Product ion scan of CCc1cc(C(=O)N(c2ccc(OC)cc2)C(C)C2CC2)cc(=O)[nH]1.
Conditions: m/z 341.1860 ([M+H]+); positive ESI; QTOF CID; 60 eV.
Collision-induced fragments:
Mass	RelativeIntensity	assignment
123.068	100	C7H9NO+
122.061	26	C7H8NO+
105.058	16	C7H7N+
77.039	11	C6H5+
108.045	10	C6H6NO+
79.054	9	C6H7+
104.050	7	C7H6N+
94.065	6	C6H8N+
80.050	4	C5H6N+
150.055	3	C8H8NO2+
161.072	3	C9H9N2O+
212.096	2	C13H12N2O+
CCS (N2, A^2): 186.9
